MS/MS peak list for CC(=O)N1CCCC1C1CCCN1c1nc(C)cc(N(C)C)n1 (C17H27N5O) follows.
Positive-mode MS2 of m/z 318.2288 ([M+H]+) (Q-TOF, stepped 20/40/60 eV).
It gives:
70.0657 27 C4H8N+
79.0545 47 C6H7+
95.0607 40 C5H7N2+
96.0812 34 C6H10N+
107.0608 39 C6H7N2+
107.0862 26 C8H11+
109.0764 38 C6H9N2+
124.1125 110 C8H14N+
136.0874 133 C7H10N3+
153.1140 86 C7H13N4+
165.1141 613 C8H13N4+
177.1138 24 C9H13N4+
205.1451 38 C11H17N4+
276.2185 60 C15H26N5+
318.2297 999 C17H28N5O+
CCS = 173.2
